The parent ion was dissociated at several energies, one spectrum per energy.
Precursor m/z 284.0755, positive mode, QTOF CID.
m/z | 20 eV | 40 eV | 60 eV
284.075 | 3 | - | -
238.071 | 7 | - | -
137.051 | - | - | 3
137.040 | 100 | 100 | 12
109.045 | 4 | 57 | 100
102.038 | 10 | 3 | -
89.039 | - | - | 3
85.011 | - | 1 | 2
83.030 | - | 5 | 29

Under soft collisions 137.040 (C8H6FO+) leads; under hard collisions 109.045 (C7H6F+) leads.
adduct	[M+H]+
fragments	137.040 C8H6FO+; 109.045 C7H6F+; 102.038 C4H8NS+
formula	C13H14FNO3S
smiles	Cc1ccc(C(=O)NC2(C(=O)O)CCSC2)cc1F
